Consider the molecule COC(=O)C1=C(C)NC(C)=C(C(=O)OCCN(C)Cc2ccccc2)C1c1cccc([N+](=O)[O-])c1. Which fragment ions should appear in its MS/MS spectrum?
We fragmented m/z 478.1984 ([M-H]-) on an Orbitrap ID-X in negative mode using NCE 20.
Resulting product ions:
    m/z (Th)    Rel. Int.   annotation
======================================
     45.9930            5         NO2-
     92.0262            3
    122.0243           39     C6H4NO2-
    208.0609            3   C10H10NO4-
    224.0708            4   C14H10NO2-
    268.0604            5   C15H10NO4-
    295.0710            4  C16H11N2O4-
    313.0816           13  C16H13N2O5-
    355.1646           19  C20H23N2O4-
    446.1708            5  C25H24N3O5-
    478.1967          100  C26H28N3O6-
